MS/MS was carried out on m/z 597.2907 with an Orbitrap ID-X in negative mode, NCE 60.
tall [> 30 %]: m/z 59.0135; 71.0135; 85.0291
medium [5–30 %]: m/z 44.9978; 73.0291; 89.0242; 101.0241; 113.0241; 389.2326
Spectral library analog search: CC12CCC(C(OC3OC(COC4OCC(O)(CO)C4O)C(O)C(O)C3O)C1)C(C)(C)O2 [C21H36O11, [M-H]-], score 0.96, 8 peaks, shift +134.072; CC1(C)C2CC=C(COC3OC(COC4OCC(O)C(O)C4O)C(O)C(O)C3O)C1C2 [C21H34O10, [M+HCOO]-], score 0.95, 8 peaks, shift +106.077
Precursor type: [M+HCOO]-
Formula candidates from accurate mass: C24H45ClN4O8 (-0.2 ppm), C26H44N6O3S2 (+1.6 ppm), C29H44O10 (-1.7 ppm), C25H41ClN8O4 (-2.6 ppm); 146 CHNOPSFCl formulas within 5 ppm
Formula: C29H44O10
Double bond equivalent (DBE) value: 8
Identify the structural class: Steroids and steroid derivatives / Steroid lactones
What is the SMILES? CC12CCC(OC3OC(CO)C(O)C(O)C3O)CC1(O)CCC1C2CCC2(C)C(C3=CC(=O)OC3)CCC12O
